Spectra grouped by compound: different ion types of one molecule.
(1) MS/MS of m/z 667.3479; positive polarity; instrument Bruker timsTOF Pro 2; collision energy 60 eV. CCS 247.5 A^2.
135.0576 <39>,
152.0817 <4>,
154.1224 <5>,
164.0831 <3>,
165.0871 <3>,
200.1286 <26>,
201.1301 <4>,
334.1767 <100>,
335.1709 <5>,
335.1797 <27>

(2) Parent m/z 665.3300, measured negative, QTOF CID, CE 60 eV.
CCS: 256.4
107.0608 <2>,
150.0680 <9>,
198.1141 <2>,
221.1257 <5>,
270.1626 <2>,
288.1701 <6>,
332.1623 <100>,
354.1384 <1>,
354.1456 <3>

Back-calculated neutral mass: 333.1703 from 667.3479 as [2M+H]+; 333.1686 from 665.3300 as [2M-H]-.
Molecular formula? C17H23N3O4. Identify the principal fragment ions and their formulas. from the [2M+H]+ precursor, 334.1767 C17H24N3O4+; 200.1286 C10H18NO3+; 164.0831 C8H10N3O+; 154.1224 C9H16NO+; 152.0817 C7H10N3O+. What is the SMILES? O=C(O)C1CCC(C2CCN(C(=O)c3cc(C4CC4)[nH]n3)CC2)O1.
